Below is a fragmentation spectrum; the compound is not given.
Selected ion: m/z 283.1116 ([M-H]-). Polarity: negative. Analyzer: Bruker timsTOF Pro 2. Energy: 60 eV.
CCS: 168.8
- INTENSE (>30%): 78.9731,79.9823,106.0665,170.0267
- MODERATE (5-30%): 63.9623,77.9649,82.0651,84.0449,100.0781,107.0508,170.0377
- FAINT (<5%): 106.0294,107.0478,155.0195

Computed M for [M-H]-: 283.1116 + 1.0073 = 284.1189
With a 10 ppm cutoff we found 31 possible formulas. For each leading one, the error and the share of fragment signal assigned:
C7H21N6O2PS +1.6 ppm, 76%
C13H20N2O3S -2.1 ppm, 97%
C9H19F2N4O2P -8.8 ppm, 70%
Formula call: C13H20N2O3S | -2.1 ppm | RDBE 5
With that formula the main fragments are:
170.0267 C7H8NO2S-, loss of C6H11NO
100.0781 C5H10NO-, loss of C8H9NO2S
84.0449 C4H6NO-, loss of C9H13NO2S
82.0651 C5H8N-, loss of C8H11NO3S
79.9823 H2NO2S-, loss of C13H17NO
78.9731 HNO2S-, loss of C13H18NO
77.9649 NO2S-, loss of C13H19NO
63.9623 O2S-, loss of C13H19N2O
Substructure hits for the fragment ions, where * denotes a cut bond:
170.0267 *NS(=O)(=O)c1ccc(C)cc1
100.0781 *CC(=O)NC(C)C
84.0449 *C(=O)NC(C)C
79.9823 *NS(*)(=O)=O
These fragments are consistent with 3-(4-methylbenzenesulfonamido)-N-(propan-2-yl)propanamide, C13H20N2O3S (Cc1ccc(S(=O)(=O)NCCC(=O)NC(C)C)cc1).
